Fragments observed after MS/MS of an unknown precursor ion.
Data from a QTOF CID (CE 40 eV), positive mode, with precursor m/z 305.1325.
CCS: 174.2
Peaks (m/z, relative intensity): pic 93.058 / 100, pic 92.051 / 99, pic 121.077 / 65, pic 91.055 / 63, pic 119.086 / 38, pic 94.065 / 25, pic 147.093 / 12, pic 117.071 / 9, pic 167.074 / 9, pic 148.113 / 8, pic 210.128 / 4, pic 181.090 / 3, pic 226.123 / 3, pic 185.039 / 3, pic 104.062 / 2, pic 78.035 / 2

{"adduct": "[M+H]+", "precursor_ion": "C16H21N2O2S+", "diagnostic_ions": "91.055 = benzyl/tropylium", "formula": "C16H20N2O2S", "smiles": "c1(CN(C)S(=O)(=O)c2ccc(CCC)cc2)ccccn1"}
